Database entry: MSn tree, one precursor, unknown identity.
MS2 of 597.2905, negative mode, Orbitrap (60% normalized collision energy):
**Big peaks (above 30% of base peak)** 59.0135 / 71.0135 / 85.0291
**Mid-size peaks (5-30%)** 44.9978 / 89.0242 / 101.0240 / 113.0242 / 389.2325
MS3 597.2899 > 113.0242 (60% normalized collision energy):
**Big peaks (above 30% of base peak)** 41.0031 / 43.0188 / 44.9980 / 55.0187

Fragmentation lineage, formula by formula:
C30H45O12- -(C25H40O9)-> C5H5O3-
1. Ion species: [M+HCOO]-
2. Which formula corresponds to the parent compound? C29H44O10
3. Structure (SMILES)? CC12CCC(OC3OC(CO)C(O)C(O)C3O)CC1(O)CCC1C2CCC2(C)C(C3=CC(=O)OC3)CCC12O
